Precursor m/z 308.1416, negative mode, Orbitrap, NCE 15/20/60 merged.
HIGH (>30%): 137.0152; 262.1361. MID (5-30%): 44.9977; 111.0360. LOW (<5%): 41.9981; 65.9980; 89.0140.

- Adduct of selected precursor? [M+HCOO]-
- Formula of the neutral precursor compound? C14H18FN3O
- Which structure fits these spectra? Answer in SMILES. C1CCC2CC1CN(C(=O)Nc1ccc(F)nc1)C2
